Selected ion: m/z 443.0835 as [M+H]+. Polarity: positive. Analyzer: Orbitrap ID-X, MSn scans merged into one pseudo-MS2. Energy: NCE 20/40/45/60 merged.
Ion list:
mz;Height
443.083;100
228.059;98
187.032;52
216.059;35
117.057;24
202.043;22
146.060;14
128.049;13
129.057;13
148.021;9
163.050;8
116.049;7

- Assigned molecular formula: C20H18N4O4S2
- Which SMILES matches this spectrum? Cc1nn2c(CNS(=O)(=O)c3ccc4c(c3)OCCO4)c(-c3ccccc3)nc2s1
- Known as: N-({2-METHYL-6-PHENYLIMIDAZO[2,1-B][1,3,4]THIADIAZOL-5-YL}METHYL)-2,3-DIHYDRO-1,4-BENZODIOXINE-6-SULFONAMIDE
